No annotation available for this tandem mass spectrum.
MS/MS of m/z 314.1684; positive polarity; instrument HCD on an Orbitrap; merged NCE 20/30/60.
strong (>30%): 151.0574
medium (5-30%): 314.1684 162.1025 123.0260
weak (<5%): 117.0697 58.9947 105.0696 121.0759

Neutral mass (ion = [M+H]+): 314.1684 - 1.0073 = 313.1611 Da.
Of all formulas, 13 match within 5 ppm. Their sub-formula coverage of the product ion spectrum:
C10H19N9O3 +0.1 ppm, 95%
C18H23N3S -0.5 ppm, 100%
C8H21F2N9S +0.8 ppm, 94%
C15H24FN3OS -4.1 ppm, 100%
Result: C18H23N3S (-0.5 ppm, RDBE 9). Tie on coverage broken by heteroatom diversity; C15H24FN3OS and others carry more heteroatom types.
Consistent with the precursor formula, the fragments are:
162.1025 C9H12N3+, loss of C9H12S
151.0574 C9H11S+, loss of C9H13N3
123.0260 C7H7S+, loss of C11H17N3
Answer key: 1-(PYRIDIN-2-YL)-4-[(4,5,6,7-TETRAHYDRO-1-BENZOTHIOPHEN-3-YL)METHYL]PIPERAZINE (C18H23N3S); SMILES c1ccc(N2CCN(Cc3csc4c3CCCC4)CC2)nc1
